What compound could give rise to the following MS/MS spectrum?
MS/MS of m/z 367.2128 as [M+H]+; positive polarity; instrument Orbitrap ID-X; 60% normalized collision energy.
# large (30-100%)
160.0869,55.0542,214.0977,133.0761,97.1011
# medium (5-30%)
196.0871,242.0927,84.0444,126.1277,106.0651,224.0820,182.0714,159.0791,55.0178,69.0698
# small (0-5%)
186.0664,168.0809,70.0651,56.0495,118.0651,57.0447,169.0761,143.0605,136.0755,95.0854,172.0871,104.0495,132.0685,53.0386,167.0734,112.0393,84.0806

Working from [M+H]+: M = 367.2128 - 1.0073 = 366.2055 Da.
Mass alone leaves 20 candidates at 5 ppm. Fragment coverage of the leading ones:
C21H26N4O2 -0.1 ppm, 100%
C16H27ClN8 +2.2 ppm, 81%
C18H27FN4O3 -3.3 ppm, 74%
C14H23FN10O +4.1 ppm, 87%
Unlike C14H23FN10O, C21H26N4O2 can explain m/z 242.0927, namely as C13H12N3O2+.
Top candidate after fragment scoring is C21H26N4O2 at -0.1 ppm with RDBE 11.
Assigned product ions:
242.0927 C13H12N3O2+, loss of C8H15N
214.0977 C12H12N3O+, loss of C9H15NO
196.0871 C12H10N3+, loss of C9H17NO2
160.0869 C9H10N3+, loss of C12H17NO2
133.0761 C8H9N2+, loss of C13H18N2O2
126.1277 C8H16N+, loss of C13H11N3O2
97.1011 C7H13+, loss of C14H14N4O2
84.0444 C4H6NO+, loss of C17H21N3O
55.0542 C4H7+, loss of C17H20N4O2
With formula C21H26N4O2, the structure that explains the spectrum is CC1CCC(N2CC(C(=O)Nc3cn[nH]c3-c3ccccc3)CC2=O)CC1.
